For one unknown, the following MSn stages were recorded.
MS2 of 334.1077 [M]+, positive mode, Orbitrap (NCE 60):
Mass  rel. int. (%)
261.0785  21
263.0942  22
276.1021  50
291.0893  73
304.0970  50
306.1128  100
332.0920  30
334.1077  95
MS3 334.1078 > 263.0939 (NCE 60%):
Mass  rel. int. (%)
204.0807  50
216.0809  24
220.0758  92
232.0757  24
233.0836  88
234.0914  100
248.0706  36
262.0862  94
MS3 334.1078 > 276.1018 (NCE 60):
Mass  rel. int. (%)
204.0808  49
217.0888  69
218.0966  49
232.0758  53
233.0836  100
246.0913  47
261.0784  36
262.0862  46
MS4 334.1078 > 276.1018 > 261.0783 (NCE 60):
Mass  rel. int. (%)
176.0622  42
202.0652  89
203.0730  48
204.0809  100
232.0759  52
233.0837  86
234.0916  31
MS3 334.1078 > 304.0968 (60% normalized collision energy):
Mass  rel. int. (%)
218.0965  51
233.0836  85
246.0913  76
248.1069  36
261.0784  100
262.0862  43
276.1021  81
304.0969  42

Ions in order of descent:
C20H16NO4+ -(C3H3O2)-> C17H13NO2+
C20H16NO4+ -(C2H2O2)-> C18H14NO2+ -(CH3)-> C17H11NO2+
C20H16NO4+ -(CH2O)-> C19H14NO3+
Which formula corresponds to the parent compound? C20H16NO4+. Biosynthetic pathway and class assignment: Alkaloids / Tyrosine alkaloids. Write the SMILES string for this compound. Cc1c2[n+](cc3c4c(ccc13)OCO4)CCc1cc3c(cc1-2)OCO3. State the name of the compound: Corysamine.
